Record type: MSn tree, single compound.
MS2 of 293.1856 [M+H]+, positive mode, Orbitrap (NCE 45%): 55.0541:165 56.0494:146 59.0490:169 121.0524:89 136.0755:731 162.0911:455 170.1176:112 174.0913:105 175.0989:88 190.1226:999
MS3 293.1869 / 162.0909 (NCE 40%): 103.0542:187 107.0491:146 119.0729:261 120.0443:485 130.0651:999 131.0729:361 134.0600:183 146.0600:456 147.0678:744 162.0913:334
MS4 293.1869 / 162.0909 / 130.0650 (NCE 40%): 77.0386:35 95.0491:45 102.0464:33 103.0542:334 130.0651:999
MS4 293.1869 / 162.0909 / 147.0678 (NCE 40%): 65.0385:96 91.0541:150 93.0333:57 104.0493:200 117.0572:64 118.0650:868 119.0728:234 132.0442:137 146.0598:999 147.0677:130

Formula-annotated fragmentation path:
C16H25N2O3+, minus C6H13NO2 gives C10H12NO+, minus CH4O gives C9H8N+
C16H25N2O3+, minus C6H13NO2 gives C10H12NO+, minus CH3 gives C9H9NO+
Neutral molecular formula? C16H24N2O3
Write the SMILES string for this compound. C1CC(NC(=O)C(C)OC)CCN1c1ccccc1OC
